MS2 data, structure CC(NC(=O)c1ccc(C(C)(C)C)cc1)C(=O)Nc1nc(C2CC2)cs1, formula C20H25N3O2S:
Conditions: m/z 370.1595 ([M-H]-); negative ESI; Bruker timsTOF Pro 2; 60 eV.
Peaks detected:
+++, over 30%: [105.046 139.034 [C6H7N2S-]]
++, 5 to 30%: [97.012 97.994 [C3H2N2S-] 133.102 [C10H13-]]
+, up to 5%: [111.001 [C4H3N2S-] 112.025 [C5H6NS-] 215.090 230.116]
Collision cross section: 205.6
